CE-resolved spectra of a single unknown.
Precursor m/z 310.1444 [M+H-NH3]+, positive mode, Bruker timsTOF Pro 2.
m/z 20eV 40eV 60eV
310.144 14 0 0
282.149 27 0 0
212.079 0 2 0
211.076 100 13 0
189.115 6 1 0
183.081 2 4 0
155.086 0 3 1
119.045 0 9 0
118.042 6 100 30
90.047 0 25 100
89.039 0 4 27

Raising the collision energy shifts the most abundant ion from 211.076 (C14H11O2+) to 90.047 (C7H6+).
Best-fit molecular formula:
C19H22N2O3
Candidate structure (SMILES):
c1(C(=O)NCC(C)(C)C(N)=O)ccc(COc2ccccc2)cc1
